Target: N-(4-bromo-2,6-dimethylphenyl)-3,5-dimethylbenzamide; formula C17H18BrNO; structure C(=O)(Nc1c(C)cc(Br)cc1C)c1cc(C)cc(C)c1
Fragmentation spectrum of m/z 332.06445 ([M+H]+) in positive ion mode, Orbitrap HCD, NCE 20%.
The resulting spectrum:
big peaks [> 30 %]: m/z 332.06399
mid-size peaks [5–30 %]: m/z 107.08532,133.06464,225.98613
small peaks [≤ 5 %]: m/z 120.08061
